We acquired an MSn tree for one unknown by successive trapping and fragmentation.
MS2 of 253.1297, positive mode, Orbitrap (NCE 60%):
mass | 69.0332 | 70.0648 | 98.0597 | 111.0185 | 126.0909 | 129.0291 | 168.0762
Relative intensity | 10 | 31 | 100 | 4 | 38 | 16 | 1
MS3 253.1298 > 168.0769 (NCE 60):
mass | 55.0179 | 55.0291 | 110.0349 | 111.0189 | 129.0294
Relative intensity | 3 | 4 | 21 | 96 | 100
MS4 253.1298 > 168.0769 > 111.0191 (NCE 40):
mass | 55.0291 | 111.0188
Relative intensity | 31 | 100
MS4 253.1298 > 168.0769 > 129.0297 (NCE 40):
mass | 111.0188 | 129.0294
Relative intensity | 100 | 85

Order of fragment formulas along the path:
C11H17N4O3+ -(C4H7NO)-> C7H10N3O2+ -(C3H7N)-> C4H3N2O2+
- What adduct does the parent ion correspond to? [M+H]+
- Which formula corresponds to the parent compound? C11H16N4O3
- What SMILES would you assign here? O=C1CC(C(=O)NCCCN2CCCC2=O)=NN1
